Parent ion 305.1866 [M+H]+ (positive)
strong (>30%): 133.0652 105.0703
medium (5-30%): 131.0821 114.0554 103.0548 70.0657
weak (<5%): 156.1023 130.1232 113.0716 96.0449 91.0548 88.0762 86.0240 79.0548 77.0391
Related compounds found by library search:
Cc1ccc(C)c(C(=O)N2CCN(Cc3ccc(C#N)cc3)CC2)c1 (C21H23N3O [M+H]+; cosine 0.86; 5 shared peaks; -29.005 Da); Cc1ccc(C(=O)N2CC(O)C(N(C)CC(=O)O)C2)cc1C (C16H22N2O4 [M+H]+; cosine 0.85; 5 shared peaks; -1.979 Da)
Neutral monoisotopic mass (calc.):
304.1787
Based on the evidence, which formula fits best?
C17H24N2O3
Which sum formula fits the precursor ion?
C17H25N2O3+
Do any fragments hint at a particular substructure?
77.0391 = phenyl; 70.0657 = pyrrolinium (proline/pyrrolidine immonium)
Putative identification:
(3R)-N-(3,4-dihydro-2H-1-benzopyran-4-yl)-3-(propan-2-yloxy)pyrrolidine-1-carboxamide
Structure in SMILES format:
CC(C)OC1CCN(C(=O)NC2CCOc3ccccc32)C1
Instrument:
Bruker timsTOF Pro 2
Which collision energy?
40 eV
Collision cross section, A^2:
174.9
